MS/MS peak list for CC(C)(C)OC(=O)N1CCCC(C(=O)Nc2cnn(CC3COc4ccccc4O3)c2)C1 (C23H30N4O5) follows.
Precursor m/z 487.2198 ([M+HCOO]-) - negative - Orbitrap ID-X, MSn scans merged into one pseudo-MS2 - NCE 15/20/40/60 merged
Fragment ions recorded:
strong (>30%): 109.029 341.162 441.214
medium (5-30%): 66.035 91.030 93.046 108.021 219.088
weak (<5%): 41.998 44.998 83.050 204.114
